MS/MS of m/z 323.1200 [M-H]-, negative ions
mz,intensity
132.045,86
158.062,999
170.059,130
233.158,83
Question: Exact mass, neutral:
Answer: 324.1274
Question: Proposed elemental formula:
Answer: C19H17FN2O2
Question: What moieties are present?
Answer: amide; lactam; benzene ring; pyrrolidine
Question: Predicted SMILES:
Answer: O=C(c1ccc(CF)cc1)N1CCC2(C1)C(=O)Nc1ccccc12
Question: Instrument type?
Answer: Bruker timsTOF Pro 2
Question: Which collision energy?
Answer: 40 eV
Question: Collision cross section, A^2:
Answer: 195.5
